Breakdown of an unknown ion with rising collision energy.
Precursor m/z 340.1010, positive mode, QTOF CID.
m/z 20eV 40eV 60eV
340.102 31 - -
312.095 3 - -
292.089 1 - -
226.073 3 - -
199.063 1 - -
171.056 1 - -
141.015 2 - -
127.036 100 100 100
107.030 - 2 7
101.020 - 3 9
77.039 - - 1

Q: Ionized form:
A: [M+H]+
Q: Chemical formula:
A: C17H11F2N5O
Q: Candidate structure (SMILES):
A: C(c1ccc(F)cc1F)n1nnc2c(cnn2-c2ccccc2)c1=O
